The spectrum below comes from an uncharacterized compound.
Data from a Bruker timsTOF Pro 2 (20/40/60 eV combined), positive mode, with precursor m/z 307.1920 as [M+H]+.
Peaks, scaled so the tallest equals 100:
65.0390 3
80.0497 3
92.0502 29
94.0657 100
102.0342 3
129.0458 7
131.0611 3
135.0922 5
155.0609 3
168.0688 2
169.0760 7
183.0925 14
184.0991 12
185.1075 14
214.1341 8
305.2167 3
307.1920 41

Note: [M+H]+ assumed; M = 307.1920 - 1.0073 = 306.1847 Da.
There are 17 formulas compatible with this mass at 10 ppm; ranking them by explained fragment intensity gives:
C19H22N4 +0.9 ppm, 98%
C9H20F2N10 +2.2 ppm, 92%
C16H23FN4O -2.8 ppm, 87%
C11H26N6O2S +3.0 ppm, 74%
C18H27ClN2 -5.1 ppm, 68%
The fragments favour C19H22N4 (+0.9 ppm; RDBE 11).
Peak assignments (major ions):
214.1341 C13H16N3+, loss of C6H7N
185.1075 C12H13N2+, loss of C7H10N2
184.0991 C12H12N2+, loss of C7H11N2
183.0925 C12H11N2+, loss of C7H12N2
169.0760 C11H9N2+, loss of C8H14N2
135.0922 C8H11N2+, loss of C11H12N2
129.0458 C8H5N2+, loss of C11H18N2
94.0657 C6H8N+, loss of C13H15N3
92.0502 C6H6N+, loss of C13H17N3
Which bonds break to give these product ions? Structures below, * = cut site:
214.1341 *N(C)CC1CCN(c2ccc(C#N)cc2)C1
185.1075 *CC1CCN(c2ccc(C#N)cc2)C1
184.0991 *CC1CCN(c2ccc(C#N)cc2)C1
183.0925 *CC1CCN(c2ccc(C#N)cc2)C1
Thus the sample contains 4-[3-({methyl[(pyridin-3-yl)methyl]amino}methyl)pyrrolidin-1-yl]benzonitrile (C19H22N4), drawn as CN(Cc1cccnc1)CC1CCN(c2ccc(C#N)cc2)C1.
